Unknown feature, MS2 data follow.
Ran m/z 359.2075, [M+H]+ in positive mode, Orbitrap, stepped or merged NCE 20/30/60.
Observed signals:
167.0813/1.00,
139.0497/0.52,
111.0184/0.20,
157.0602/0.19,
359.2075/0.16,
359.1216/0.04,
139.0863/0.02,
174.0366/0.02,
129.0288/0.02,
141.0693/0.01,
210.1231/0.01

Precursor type [M+H]+; M(neutral) = 359.2075 - 1.0073 = 358.2002 Da.
Against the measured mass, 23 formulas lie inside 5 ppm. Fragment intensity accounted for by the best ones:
C19H26N4O3 -0.7 ppm, 99%
C14H27ClN8O +1.6 ppm, 87%
C13H27N8O2P +2.1 ppm, 88%
C12H23FN10O2 +3.6 ppm, 88%
C16H27FN4O4 -3.9 ppm, 98%
Preferred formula C19H26N4O3 -- -0.7 ppm, RDBE 9, strongest fragment support.
Fragment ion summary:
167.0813 C8H11N2O2+, loss of C11H16N2O
139.0497 C6H7N2O2+, loss of C13H20N2O
Observed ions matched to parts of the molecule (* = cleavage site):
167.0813 *C(=O)c1cn(CC)nc1OCC
What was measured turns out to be CCOc1nn(CC)cc1C(=O)N1CCN(c2ccccc2OC)CC1, i.e. C19H26N4O3.
